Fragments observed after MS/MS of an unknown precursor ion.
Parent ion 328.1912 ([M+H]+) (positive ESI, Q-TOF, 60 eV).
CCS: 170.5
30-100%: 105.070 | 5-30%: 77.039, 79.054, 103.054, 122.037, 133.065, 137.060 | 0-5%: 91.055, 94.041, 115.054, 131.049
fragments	137.060 C8H9O2+; 133.065 C9H9O+; 122.037 C7H6O2+; 105.070 C8H9+; 103.054 C8H7+; 94.041 C6H6O+; 79.054 C6H7+; 77.039 C6H5+
formula	C20H25NO3
rdbe	9
groups	phenol; methoxy; secondary amine; benzene ring
smiles	COc1ccc(CCC(C)NC2CCOc3ccccc32)cc1O
name	5-{3-[(3,4-dihydro-2H-1-benzopyran-4-yl)amino]butyl}-2-methoxyphenol
